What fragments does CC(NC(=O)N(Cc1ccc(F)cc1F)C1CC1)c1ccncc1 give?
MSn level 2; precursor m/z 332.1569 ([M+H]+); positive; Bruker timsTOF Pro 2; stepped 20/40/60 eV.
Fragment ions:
<peaks>
79.042 : 165
106.053 : 129
106.066 : 82
107.073 : 75
121.076 : 81
127.036 : 333
134.048 : 219
149.071 : 999
184.094 : 58
332.158 : 648
</peaks>
